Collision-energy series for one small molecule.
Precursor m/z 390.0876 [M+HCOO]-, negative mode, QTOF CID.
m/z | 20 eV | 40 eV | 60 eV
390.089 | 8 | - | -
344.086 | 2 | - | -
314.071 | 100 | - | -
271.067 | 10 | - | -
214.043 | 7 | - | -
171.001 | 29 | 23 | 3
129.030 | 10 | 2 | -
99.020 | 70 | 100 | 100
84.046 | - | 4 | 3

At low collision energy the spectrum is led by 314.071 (C13H14ClFN3O3-); at high energy, 99.020 (C3H3N2O2-) takes over.
- Which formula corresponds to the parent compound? C14H17ClFN3O4
- Top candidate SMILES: NC(=O)NC(CO)C(=O)N1CCOC(c2ccc(F)cc2Cl)C1
